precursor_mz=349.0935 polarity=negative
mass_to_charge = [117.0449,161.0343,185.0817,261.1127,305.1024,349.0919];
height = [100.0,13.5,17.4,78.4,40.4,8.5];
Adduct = [M-H]-
Formula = C18H14N4O4
Smiles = OC(=O)c1ccc(Nc2nccc(Nc3cccc(C(=O)O)c3)n2)cc1
Instrument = Orbitrap ID-X
Collision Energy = NCE 30%
